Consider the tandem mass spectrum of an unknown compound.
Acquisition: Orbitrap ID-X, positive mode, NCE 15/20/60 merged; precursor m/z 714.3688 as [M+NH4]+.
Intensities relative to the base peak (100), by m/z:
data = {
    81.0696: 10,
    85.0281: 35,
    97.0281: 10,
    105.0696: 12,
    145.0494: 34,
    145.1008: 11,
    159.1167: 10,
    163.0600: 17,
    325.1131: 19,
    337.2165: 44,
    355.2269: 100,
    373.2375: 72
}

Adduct [M+NH4]+ -> M = 714.3688 - 18.0338 = 696.3350 Da
A 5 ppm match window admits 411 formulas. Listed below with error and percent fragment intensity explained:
C29H53FN6O8S2 -0.1 ppm, 95%
C33H53F4N2O5PS +0.1 ppm, 100%
C41H54Cl2O5 +0.2 ppm, 100%
C40H54ClO6P +0.5 ppm, 95%
C35H52O14 -1.1 ppm, 100%
Rather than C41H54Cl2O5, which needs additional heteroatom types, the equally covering C35H52O14 is selected (-1.1 ppm, RDBE 10).
Fragment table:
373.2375 C23H33O4+, loss of C12H23NO10
355.2269 C23H31O3+, loss of C12H25NO11
337.2165 C23H29O2+, loss of C12H27NO12
325.1131 C12H21O10+, loss of C23H35NO4
163.0600 C6H11O5+, loss of C29H45NO9
145.0494 C6H9O4+, loss of C29H47NO10
85.0281 C4H5O2+, loss of C31H51NO12
Product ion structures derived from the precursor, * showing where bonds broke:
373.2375 *OC1CCC2(C)C(=CCC3C2CCC2(C)C(C4=CC(=O)OC4)CCC32O)C1
355.2269 *C1CCC2(C)C(=CCC3C2CCC2(C)C(C4=CC(=O)OC4)CCC32O)C1
337.2165 *C1CCC2(C)C(=CCC3C2CCC2(C)C(C4=CC(=O)OC4)CCC32*)C1
325.1131 *C1OC(CO)C(O)C(O)C1OC1OC(CO)C(O)C(O)C1O
Biosynthetic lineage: Terpenoids / Steroids / Cardenolides
The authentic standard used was Xysmalorin, C35H52O14, SMILES CC12CCC(OC3OC(CO)C(O)C(O)C3OC3OC(CO)C(O)C(O)C3O)CC1=CCC1C2CCC2(C)C(C3=CC(=O)OC3)CCC12O.
